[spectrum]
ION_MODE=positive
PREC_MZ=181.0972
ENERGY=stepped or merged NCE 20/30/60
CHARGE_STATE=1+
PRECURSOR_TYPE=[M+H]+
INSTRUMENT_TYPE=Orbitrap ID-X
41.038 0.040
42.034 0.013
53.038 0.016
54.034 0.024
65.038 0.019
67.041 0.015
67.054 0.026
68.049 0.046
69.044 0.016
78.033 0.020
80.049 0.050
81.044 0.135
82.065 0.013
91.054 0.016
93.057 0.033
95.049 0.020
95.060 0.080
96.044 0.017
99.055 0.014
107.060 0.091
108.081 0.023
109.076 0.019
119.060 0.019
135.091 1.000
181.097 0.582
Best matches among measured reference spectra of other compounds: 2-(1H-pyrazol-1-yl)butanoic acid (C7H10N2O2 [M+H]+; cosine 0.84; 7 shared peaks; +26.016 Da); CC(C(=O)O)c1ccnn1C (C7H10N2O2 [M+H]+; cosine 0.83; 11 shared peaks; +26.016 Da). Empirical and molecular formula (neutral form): C9H12N2O2. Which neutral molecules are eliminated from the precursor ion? CH2O2 (formic acid (or H2O + CO)) to 135.091. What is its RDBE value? 5. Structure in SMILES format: CC(C(=O)O)n1ccc(C2CC2)n1.
